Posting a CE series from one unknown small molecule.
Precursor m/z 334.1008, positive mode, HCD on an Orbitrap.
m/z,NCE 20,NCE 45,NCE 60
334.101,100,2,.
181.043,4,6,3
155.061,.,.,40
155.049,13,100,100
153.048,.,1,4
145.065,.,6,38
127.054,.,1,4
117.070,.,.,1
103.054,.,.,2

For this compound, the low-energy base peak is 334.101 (C19H16N3OS+) and the high-energy base peak is 155.049 (C11H7O+).
1. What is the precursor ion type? [M+H]+
2. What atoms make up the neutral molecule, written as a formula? C19H15N3OS
3. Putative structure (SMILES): Cc1cc(C)c2sc(NC(=O)c3ccc4ccccc4c3)nc2n1
